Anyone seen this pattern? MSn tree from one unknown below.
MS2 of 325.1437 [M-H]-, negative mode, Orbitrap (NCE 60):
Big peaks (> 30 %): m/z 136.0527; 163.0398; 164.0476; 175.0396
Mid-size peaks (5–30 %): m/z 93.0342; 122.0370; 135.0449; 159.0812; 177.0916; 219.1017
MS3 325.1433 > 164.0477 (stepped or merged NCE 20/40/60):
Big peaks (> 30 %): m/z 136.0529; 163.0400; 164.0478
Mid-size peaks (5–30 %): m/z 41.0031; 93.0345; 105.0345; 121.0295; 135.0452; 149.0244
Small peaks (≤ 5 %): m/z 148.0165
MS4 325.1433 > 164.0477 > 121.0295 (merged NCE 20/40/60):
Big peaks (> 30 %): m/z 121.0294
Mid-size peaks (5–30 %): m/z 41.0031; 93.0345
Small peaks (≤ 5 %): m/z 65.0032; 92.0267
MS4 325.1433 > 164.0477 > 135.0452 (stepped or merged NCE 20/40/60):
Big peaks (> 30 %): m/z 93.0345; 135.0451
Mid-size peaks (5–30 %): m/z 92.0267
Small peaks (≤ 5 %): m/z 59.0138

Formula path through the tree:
C20H21O4- -(C11H13O)-> C9H8O3- -(C2H3O)-> C7H5O2-
C20H21O4- -(C11H13O)-> C9H8O3- -(CHO)-> C8H7O2-
Q: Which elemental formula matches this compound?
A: C20H22O4
Q: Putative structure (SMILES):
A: CC(C)=CCc1c(O)ccc(C(=O)CCc2ccc(O)cc2)c1O
Q: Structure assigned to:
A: 1-[2,4-dihydroxy-3-(3-methylbut-2-en-1-yl)phenyl]-3-(4-hydroxyphenyl)propan-1-one
